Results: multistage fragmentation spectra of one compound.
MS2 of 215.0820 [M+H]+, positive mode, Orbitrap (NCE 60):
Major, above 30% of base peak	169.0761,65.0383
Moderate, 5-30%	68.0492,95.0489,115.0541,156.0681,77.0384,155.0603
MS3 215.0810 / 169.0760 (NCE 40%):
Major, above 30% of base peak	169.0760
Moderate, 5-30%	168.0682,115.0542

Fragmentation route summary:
C12H11N2O2+, minus CH2O2 gives C11H9N2+
Formula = C12H10N2O2
Smiles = Cc1ccc(-c2ccc(C(=O)O)cc2)nn1
Name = 4-(6-METHYLPYRIDAZIN-3-YL)BENZOIC ACID
